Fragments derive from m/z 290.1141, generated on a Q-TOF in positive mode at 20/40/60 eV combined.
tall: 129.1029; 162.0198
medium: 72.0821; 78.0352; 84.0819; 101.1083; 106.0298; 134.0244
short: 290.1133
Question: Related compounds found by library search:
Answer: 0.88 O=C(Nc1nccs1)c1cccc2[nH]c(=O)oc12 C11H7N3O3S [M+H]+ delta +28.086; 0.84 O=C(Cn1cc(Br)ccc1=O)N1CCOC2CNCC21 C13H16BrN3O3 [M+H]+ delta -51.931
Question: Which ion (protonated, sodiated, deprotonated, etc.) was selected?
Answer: [M+H]+
Question: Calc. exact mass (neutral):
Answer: 289.1063
Question: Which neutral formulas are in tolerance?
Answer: C7H21ClN5O3P (-0.8 ppm), C14H15N3O4 (+2.0 ppm), C11H22ClF2NOS (-3.6 ppm), C9H16ClN7O2 (+4.9 ppm), C14H15F4NO (-7.4 ppm); 33 CHNOPSFCl formulas within 10 ppm
Question: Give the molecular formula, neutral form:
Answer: C14H15N3O4
Question: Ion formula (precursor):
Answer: C14H16N3O4+
Question: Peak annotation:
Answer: 162.0198 C8H4NO3+, 129.1029 C6H13N2O+, 106.0298 C6H4NO+
Question: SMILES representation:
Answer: CCN(C(=O)c1ccc2oc(=O)[nH]c2c1)C1CCNC1=O
